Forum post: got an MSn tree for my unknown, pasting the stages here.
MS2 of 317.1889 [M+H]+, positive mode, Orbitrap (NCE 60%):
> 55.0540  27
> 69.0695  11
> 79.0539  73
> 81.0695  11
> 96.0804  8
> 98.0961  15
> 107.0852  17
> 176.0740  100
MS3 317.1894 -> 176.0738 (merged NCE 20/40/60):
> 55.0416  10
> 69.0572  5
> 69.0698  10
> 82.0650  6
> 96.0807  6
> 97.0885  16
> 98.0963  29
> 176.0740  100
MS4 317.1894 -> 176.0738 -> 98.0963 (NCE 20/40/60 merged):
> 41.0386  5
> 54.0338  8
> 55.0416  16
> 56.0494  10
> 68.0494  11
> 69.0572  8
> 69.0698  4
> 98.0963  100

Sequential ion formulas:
C15H29N2O3S+ -(C8H15NO)-> C7H14NO2S+ -(CH2O2S)-> C6H12N+
1. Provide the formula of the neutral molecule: C15H28N2O3S
2. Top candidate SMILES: CS(=O)(=O)N1CCC(CNC(=O)CCC2CCCC2)CC1
